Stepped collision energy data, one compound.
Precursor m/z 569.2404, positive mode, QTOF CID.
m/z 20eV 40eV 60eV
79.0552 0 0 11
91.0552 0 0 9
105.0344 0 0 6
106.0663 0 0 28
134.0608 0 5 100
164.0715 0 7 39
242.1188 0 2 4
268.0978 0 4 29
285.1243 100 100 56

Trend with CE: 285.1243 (C16H17N2O3+) dominant early, 134.0608 (C8H8NO+) dominant late.
Which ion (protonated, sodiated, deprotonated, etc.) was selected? [2M+H]+. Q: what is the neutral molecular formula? C16H16N2O3. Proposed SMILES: NC(=O)c1ccc(CN2C(=O)C3CC=CCC3C2=O)cc1.
